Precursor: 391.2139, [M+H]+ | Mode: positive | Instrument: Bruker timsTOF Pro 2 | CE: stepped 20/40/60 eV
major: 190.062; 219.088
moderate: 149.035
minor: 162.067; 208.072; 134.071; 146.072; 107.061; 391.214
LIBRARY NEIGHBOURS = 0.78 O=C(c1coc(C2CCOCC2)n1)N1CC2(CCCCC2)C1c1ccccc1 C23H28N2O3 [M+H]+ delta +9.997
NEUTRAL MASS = 390.2056
CANDIDATE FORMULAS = C17H31ClF4N2O (+1.3 ppm), C23H26N4O2 (+2.7 ppm), C14H33Cl2FN6O (-2.7 ppm), C19H31FO7 (+3.2 ppm), C18H34F4S2 (+7.2 ppm); 74 CHNOPSFCl formulas within 10 ppm
FORMULA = C23H26N4O2
RDBE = 13
SMILES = Cn1cc(C(=O)N2CC3(CCCCC3)C2c2ccccc2)c(=O)c2cnn(C)c21
